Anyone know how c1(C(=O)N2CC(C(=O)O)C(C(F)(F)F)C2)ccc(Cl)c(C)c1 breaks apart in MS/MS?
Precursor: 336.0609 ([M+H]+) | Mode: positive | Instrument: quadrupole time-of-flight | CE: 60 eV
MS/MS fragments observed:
strong (>30%): 125.0155
medium (5-30%): 89.0385 153.0107 98.9997 90.0460
CCS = 169.0
